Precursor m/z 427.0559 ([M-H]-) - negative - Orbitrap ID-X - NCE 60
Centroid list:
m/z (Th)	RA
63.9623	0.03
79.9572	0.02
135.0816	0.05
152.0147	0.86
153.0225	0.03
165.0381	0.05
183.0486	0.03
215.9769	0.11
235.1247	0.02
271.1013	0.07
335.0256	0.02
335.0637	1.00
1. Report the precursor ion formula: C18H20ClN2O4S2-
2. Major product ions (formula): 335.0637 C16H16ClN2O2S-, 165.0381 C9H9OS-, 153.0225 C7H6ClN2-, 63.9623 O2S-
3. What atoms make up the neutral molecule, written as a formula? C18H21ClN2O4S2
4. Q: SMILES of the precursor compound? Cc1cc(C)c(S(=O)(=O)Nc2ccc(Cl)c(N3CCCS3(=O)=O)c2)c(C)c1
